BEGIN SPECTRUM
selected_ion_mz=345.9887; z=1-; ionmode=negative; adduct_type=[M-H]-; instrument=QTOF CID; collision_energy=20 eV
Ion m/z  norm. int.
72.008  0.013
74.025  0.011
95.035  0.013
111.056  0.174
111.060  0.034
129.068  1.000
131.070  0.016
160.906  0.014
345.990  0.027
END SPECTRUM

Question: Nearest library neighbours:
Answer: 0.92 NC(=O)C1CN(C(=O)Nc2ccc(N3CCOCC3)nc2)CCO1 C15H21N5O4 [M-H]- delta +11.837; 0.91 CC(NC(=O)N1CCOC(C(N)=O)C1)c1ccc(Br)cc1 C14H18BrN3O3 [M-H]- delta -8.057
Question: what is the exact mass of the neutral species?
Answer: 346.9939
Question: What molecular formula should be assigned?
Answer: C11H14BrN3O3S
Question: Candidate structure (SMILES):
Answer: NC(=O)C1CN(C(=O)NCc2cc(Br)cs2)CCO1
